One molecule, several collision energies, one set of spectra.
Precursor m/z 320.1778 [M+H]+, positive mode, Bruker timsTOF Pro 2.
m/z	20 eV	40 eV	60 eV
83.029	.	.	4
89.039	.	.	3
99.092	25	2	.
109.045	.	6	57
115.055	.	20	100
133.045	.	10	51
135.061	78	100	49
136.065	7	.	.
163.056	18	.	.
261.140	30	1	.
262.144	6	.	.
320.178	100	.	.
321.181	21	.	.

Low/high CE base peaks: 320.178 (C17H23FN3O2+) / 115.055 (C9H7+).
FRAGMENTS	261.140 C15H18FN2O+; 163.056 C10H8FO+; 135.061 C9H8F+; 133.045 C9H6F+; 115.055 C9H7+; 109.045 C7H6F+; 99.092 C5H11N2+
FORMULA	C17H22FN3O2
SMILES	CNC(=O)CN1CCN(C(=O)C2(c3ccc(F)cc3)CC2)CC1
